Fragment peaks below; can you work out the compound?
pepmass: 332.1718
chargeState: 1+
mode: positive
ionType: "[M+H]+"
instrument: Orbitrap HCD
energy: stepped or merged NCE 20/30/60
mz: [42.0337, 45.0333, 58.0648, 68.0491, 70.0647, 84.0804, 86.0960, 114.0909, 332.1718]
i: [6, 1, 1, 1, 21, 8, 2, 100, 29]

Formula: C16H21N5O3
Smiles: O=C(Nc1cnn(CCN2CCOCC2)c1)c1cc(C2CC2)on1
